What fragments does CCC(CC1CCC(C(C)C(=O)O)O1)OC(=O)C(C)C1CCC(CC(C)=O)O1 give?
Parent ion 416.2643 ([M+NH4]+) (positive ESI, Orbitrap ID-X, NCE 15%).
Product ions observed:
M/Z	123.0805	127.0754	143.0705	165.0913	181.1226	183.1019	199.1331	201.1123	381.2276	399.2382
RA	3	5	6	8	12	31	43	100	19	22
ion	C8H11O+	C7H11O2+	C7H11O3+	C10H13O2+	C11H17O2+	C10H15O3+	C11H19O3+	C10H17O4+	C21H33O6+	C21H35O7+
